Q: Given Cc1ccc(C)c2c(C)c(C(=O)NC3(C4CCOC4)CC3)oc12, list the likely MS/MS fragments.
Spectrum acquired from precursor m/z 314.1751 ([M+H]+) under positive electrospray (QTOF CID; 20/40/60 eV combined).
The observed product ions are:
>30%: [187.0765]
5-30%: [131.0860 / 111.0809 / 314.1758 / 91.0549 / 116.0624 / 115.0547]
<5%: [129.0703]
